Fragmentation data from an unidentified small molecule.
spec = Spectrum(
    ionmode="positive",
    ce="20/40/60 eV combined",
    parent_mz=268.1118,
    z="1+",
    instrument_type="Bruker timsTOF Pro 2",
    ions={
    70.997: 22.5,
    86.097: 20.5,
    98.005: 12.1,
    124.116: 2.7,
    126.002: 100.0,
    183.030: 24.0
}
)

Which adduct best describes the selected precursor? [M+H]+
Which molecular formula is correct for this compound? C12H17N3O2S
What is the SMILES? Cc1ncsc1C(=O)NCC(=O)N1CCCCC1
